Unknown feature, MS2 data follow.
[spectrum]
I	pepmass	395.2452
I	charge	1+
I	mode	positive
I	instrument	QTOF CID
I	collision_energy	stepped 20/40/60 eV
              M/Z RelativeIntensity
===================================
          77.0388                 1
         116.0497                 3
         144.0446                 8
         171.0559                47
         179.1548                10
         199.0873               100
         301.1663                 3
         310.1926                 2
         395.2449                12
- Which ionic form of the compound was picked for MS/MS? [M+H]+
- Calc. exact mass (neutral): 394.2369
- Elemental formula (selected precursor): C23H31N4O2+
- Assign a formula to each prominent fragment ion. 199.0873 C12H11N2O+, 179.1548 C11H19N2+, 171.0559 C10H7N2O+
- Formula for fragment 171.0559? C10H7N2O+
- Molecular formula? C23H30N4O2
- Connectivity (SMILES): C1N(C(=O)c2cnn(CC)c2-c2ccccc2)CCN(C(C)=O)C12CCCCC2
